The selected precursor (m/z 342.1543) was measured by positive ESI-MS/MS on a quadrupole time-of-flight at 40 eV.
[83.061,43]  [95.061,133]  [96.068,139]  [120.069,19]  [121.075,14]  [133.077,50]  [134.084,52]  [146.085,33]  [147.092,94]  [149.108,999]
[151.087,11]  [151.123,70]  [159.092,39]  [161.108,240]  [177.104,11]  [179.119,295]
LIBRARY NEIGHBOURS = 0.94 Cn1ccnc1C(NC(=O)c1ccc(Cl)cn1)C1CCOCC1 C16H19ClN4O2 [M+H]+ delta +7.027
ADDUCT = [M+H]+
FORMULA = C15H18F3N5O
FRAGMENTS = 179.119 C10H15N2O+, 151.123 C9H15N2+, 133.077 C8H9N2+, 95.061 C5H7N2+, 83.061 C4H7N2+
GROUPS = imidazole, pyrimidine, trifluoromethyl
SMILES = Cn1ccnc1C(Nc1nccc(C(F)(F)F)n1)C1CCOCC1
